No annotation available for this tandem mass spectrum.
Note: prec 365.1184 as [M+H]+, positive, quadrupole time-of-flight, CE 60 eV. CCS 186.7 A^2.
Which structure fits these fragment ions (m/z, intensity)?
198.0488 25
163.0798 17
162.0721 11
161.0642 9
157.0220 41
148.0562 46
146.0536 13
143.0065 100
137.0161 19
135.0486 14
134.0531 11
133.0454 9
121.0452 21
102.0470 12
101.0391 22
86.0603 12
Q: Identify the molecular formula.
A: C17H18ClFN4O2
Q: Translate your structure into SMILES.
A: O=C(Cn1cc(C2CC2)nn1)N1CCOC(c2ccc(F)c(Cl)c2)C1
